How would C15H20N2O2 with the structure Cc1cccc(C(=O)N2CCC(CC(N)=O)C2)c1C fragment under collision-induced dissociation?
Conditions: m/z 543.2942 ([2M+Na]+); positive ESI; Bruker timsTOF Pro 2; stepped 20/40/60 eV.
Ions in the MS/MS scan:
strong (>30%): [283.142]
medium (5-30%): [133.066; 206.117]
weak (<5%): [147.091]
Collision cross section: 228.1
